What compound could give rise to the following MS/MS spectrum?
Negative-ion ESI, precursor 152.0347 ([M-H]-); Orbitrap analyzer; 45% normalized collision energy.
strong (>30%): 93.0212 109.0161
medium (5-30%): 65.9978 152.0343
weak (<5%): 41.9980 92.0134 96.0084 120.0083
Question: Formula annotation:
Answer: C7H7NO3
Question: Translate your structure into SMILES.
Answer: COC(=O)c1ccc(O)cn1
